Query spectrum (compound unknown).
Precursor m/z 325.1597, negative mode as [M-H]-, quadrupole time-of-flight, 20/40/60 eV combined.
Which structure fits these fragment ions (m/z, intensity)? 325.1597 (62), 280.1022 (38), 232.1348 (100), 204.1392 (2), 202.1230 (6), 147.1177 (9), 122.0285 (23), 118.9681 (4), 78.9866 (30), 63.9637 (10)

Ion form [M-H]-; neutral M computed as 325.1597 + 1.0073 = 326.1670.
10 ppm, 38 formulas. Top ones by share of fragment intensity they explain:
C16H26N2O3S +1.7 ppm, 100%
C10H27N6O2PS +4.9 ppm, 98%
C9H23FN8O2S +6.5 ppm, 98%
Tie-break: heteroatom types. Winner C16H26N2O3S (+1.7 ppm, RDBE 5); runner-up C10H27N6O2PS needs more element kinds.
Can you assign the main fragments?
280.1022 C14H18NO3S-, loss of dimethylamine or ethylamine (C2H7N)
202.1230 C13H16NO-, loss of C3H9NO2S
147.1177 C11H15-, loss of C5H10N2O3S
122.0285 C3H8NO2S-, loss of C13H17NO
118.9681 C2HNO3S-, loss of C14H24N
78.9866 CH3O2S-, loss of C15H22N2O
63.9637 O2S-, loss of C16H25N2O
Here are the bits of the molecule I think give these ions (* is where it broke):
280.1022 *S(=O)(=O)CC(=O)NCCc1ccc(C(C)(C)C)cc1
202.1230 *C(=O)NCCc1ccc(C(C)(C)C)cc1
147.1177 *Cc1ccc(C(C)(C)C)cc1
122.0285 *CS(=O)(=O)N(C)C
The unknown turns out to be N-[2-(4-tert-butylphenyl)ethyl]-2-(dimethylsulfamoyl)acetamide; its formula is C16H26N2O3S and its SMILES is CN(C)S(=O)(=O)CC(=O)NCCc1ccc(C(C)(C)C)cc1.
